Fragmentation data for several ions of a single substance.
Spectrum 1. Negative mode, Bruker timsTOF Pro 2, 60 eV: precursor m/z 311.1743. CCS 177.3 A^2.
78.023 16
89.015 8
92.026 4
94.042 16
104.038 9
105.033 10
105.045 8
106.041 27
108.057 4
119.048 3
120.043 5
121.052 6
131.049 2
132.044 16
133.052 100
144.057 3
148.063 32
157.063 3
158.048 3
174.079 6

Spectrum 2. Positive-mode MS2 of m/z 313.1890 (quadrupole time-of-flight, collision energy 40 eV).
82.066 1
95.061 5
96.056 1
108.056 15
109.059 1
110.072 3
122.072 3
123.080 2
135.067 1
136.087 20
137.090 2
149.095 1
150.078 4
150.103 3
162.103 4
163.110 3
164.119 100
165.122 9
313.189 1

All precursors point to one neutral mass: 312.1816 from 311.1743 as [M-H]-; 312.1817 from 313.1890 as [M+H]+.
- Formula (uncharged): C15H20N8
- Formula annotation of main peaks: from the [M+H]+ precursor, 164.119 C9H14N3+, 150.078 C6H8N5+, 136.087 C7H10N3+, 108.056 C5H6N3+, 95.061 C5H7N2+
- Putative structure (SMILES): Cc1nnc2ccc(NC3CCCN(c4cnn(C)c4)C3)nn12
- State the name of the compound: 1-(1-methyl-1H-pyrazol-4-yl)-N-{3-methyl-[1,2,4]triazolo[4,3-b]pyridazin-6-yl}piperidin-3-amine
